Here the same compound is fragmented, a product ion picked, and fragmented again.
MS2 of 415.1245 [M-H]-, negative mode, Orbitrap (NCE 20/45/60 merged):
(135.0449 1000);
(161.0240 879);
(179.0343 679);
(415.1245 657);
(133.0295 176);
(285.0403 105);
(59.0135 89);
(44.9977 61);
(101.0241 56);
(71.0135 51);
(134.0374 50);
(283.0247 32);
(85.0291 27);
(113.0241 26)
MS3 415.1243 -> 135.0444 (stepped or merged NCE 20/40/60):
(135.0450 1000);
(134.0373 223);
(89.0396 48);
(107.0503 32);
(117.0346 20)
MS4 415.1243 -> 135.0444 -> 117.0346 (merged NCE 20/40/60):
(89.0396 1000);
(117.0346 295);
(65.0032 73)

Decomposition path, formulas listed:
C18H23O11- -(C10H16O9)-> C8H7O2- -(H2O)-> C8H5O-
Question: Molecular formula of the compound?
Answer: C18H24O11
Question: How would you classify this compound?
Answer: Glycerolipids
Question: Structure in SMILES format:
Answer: O=C(C=Cc1ccc(O)c(O)c1)OCC(O)COC1OC(CO)C(O)C(O)C1O
Question: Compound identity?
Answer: Regaloside C
